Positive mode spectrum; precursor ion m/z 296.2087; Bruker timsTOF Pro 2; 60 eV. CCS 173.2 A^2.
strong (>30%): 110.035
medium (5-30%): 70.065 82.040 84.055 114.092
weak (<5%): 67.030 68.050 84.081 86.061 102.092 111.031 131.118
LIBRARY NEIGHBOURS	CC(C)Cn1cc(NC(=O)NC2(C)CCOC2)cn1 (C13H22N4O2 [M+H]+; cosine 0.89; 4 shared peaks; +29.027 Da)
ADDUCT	[M+H]+
NEUTRAL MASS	295.2008
FORMULA	C14H25N5O2
SMILES	C(C)(C)(C)n1nccc1NC(=O)NCC1CNCCCO1
